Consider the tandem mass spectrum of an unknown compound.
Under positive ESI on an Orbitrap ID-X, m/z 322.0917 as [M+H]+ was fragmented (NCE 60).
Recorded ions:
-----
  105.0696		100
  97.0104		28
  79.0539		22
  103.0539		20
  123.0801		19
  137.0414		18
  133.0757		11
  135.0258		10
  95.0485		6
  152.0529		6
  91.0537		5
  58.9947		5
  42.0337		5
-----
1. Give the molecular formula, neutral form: C16H19NO2S2
2. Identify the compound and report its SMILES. c1(S(=O)(=O)N2CCC(c3cccs3)C2)cc(C)ccc1C
